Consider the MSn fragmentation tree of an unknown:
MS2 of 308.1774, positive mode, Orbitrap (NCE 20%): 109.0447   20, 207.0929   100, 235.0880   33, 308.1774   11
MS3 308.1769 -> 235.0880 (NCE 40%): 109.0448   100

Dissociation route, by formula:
C16H23FN3O2+ -(C4H11N)-> C12H12FN2O2+
Q: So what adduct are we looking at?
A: [M+H]+
Q: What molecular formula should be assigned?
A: C16H22FN3O2
Q: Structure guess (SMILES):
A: CC(C)CNC(=O)CN1CCN(Cc2ccc(F)cc2)C1=O
Q: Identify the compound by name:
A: 2-{3-[(4-FLUOROPHENYL)METHYL]-2-OXOIMIDAZOLIDIN-1-YL}-N-(2-METHYLPROPYL)ACETAMIDE
